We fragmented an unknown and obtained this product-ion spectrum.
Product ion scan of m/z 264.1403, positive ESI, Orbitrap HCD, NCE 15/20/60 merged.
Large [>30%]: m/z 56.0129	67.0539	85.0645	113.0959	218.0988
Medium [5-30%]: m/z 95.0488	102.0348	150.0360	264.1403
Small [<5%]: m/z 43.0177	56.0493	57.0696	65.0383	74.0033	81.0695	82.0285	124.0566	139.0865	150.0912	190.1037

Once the [M+H]+ adduct is accounted for, M = 264.1403 - 1.0073 = 263.1330 Da.
Within 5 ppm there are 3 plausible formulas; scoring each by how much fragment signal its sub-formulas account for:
C8H18FN7S +0.7 ppm, 39%
C12H19F2NO3 -1.1 ppm, 99%
C15H18FNO2 +3.3 ppm, 66%
Second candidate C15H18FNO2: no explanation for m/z 150.0360. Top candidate C12H19F2NO3: C5H6F2NO2+.
Final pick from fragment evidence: C12H19F2NO3, at -1.1 ppm, RDBE 3.
Given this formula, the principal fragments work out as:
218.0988 C10H14F2NO2+, loss of ethanol (C2H6O)
113.0959 C7H13O+, loss of C5H7F2NO2
85.0645 C5H9O+, loss of C7H11F2NO2
67.0539 C5H7+, loss of C7H13F2NO3
56.0129 C2H2NO+, loss of C10H18F2O2
Interpreted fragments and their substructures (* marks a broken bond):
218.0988 *C1(C(=O)N2CC(OC(F)F)C2)CCCC1
113.0959 *C1(OCC)CCCC1
85.0645 *OC1(*)CCCC1
67.0539 *C1(*)CCCC1
The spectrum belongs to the C12H19F2NO3 compound CCOC1(C(=O)N2CC(OC(F)F)C2)CCCC1.
